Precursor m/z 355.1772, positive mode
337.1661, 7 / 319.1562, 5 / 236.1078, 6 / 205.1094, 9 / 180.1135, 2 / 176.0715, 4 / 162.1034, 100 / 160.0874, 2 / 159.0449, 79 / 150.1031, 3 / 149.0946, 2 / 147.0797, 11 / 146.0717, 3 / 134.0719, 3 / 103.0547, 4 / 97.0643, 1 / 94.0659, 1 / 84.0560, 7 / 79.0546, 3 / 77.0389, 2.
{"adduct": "[M+H]+", "formula": "C19H22N4O3", "smiles": "Cc1ccc2oc(C(=O)NCC3CC(c4nncn4C)CC3O)cc2c1", "instrument": "Bruker timsTOF Pro 2", "collision_energy": "40 eV", "ccs": "190.1"}
